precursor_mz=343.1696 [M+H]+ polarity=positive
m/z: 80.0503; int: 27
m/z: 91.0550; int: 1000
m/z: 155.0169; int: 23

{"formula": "C16H26N2O4S", "precursor_ion": "C16H27N2O4S+", "smiles": "O(C)C1CC(COC)N(Cc2cccc(S(=O)(=O)N(C)C)c2)C1", "name": "3-{[(2S,4R)-4-methoxy-2-(methoxymethyl)pyrrolidin-1-yl]methyl}-N,N-dimethylbenzene-1-sulfonamide", "instrument": "Bruker timsTOF Pro 2", "collision_energy": "60 eV", "ccs": "179.6"}
